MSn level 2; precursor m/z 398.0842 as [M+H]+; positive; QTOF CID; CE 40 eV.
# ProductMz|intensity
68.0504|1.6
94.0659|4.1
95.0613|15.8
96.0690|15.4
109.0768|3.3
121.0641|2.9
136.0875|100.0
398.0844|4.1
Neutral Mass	397.0764
Formula	C19H16ClN5OS
Groups	benzene ring; thiophene; pyrimidine; aryl chloride
Smiles	Cn1nc(C2CC2)nc1Cn1cnc2cc(-c3ccc(Cl)cc3)sc2c1=O
